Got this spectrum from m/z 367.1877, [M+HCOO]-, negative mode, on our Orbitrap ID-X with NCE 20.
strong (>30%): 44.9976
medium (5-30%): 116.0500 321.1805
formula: C17H26N2O4
fragments: 321.1805 C17H25N2O4-; 116.0500 C8H6N-
neutral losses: CH2O2 (formic acid from the adduct) to 321.1805
smiles: COCC(O)CN(CCO)CC(O)Cn1ccc2ccccc21
name: 1-[(2-HYDROXY-3-METHOXYPROPYL)(2-HYDROXYETHYL)AMINO]-3-(1H-INDOL-1-YL)PROPAN-2-OL
